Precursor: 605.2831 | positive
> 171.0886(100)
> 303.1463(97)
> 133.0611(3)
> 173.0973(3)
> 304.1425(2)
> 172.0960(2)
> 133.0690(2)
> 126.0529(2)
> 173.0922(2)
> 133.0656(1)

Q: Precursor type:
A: [2M+H]+
Q: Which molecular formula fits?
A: C15H18N4O3
Q: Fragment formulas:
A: 303.1463 C15H19N4O3+; 171.0886 C6H11N4O2+
Q: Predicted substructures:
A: amide; phenol; methoxy; benzene ring
Q: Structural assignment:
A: COCCn1cc(C(=O)NC2CCc3c(O)cccc32)nn1
Q: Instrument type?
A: Bruker timsTOF Pro 2
Q: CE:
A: 20 eV
Q: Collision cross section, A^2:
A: 245.5
